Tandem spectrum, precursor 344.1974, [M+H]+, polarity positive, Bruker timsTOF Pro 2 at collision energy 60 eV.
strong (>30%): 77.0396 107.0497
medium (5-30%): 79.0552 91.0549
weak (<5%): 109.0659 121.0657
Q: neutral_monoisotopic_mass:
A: 343.1896
Q: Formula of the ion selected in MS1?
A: C19H26N3O3+
Q: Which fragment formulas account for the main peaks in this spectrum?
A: 107.0497 C7H7O+, 91.0549 C7H7+, 79.0552 C6H7+, 77.0396 C6H5+
Q: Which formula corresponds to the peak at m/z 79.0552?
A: C6H7+
Q: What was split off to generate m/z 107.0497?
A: C12H19N3O2
Q: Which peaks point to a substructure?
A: 91.0549 = benzyl/tropylium, 77.0396 = phenyl
Q: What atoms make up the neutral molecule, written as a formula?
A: C19H25N3O3
Q: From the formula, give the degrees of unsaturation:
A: 9
Q: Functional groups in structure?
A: tertiary amine, benzene ring, pyrrolidine
Q: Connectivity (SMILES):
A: Cc1nnc(C23COCC2CN(Cc2ccccc2OC(C)C)C3)o1
